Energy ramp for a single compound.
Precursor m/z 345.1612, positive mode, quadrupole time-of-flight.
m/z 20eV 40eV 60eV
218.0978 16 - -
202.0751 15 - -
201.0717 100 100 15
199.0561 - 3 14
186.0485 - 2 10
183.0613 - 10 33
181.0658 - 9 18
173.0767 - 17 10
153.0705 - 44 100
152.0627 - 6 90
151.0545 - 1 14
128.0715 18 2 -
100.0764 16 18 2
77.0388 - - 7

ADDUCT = [M+H]+
FRAGMENTS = 218.0978 C13H13FNO+, 201.0717 C13H10FO+, 199.0561 C13H8FO+, 183.0613 C13H8F+, 173.0767 C12H10F+, 151.0545 C12H7+, 128.0715 C6H10NO2+, 100.0764 C5H10NO+
FORMULA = C19H21FN2O3
SMILES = O(c1ccccc1F)c1ccccc1CNC(=O)C(C)(C)NC(C)=O
